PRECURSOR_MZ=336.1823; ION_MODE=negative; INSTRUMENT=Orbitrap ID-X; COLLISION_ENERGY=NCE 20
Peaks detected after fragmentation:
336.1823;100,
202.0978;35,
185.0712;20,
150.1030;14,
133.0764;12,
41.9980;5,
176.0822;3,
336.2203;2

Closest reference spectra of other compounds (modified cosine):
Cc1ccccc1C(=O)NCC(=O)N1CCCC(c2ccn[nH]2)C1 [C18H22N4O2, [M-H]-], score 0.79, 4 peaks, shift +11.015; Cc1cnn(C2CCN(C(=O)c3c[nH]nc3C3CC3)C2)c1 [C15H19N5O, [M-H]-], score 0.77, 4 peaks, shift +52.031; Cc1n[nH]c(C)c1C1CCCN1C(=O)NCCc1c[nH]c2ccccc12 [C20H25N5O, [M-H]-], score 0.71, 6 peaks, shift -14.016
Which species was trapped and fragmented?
[M-H]-
Molecular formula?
C19H23N5O
Major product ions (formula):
202.0978 C11H12N3O-; 185.0712 C11H9N2O-; 150.1030 C8H12N3-; 133.0764 C8H9N2-; 41.9980 CNO-
Substructure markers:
41.9980 = cyanate
Predicted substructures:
amide; benzene ring; piperidine; imidazole
Propose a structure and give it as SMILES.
CCc1nc2ccccc2n1CC(=O)N1CCCCC1c1ncc[nH]1
